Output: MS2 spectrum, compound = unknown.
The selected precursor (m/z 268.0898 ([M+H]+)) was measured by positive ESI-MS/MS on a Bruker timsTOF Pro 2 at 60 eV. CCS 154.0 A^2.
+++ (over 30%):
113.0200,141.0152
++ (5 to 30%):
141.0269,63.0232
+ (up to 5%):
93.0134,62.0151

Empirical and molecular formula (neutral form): C12H11F2N3O2. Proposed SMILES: Cc1noc(C(C)NC(=O)c2ccc(F)cc2F)n1.
